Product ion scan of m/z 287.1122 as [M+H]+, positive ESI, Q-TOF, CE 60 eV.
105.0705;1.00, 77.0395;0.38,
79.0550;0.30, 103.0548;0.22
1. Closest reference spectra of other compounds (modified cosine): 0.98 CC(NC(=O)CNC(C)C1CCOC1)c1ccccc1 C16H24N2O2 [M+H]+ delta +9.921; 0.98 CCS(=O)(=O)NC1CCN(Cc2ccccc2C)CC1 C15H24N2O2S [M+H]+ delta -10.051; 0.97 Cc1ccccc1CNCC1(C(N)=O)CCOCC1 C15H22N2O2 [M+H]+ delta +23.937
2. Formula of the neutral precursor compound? C12H13F3N4O
3. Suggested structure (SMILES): Cc1ccc(Cc2nnn(CC(O)C(F)(F)F)n2)cc1
